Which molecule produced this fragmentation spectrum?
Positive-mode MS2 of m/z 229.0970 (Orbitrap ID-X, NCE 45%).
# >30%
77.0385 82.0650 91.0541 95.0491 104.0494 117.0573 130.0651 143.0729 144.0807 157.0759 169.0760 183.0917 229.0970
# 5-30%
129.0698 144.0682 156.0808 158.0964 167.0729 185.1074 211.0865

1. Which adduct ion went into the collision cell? [M+H]+
2. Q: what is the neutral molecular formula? C13H12N2O2
3. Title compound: 5-cyclopropyl-1-phenyl-1H-pyrazole-4-carboxylic acid
4. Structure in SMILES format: O=C(O)c1cnn(-c2ccccc2)c1C1CC1
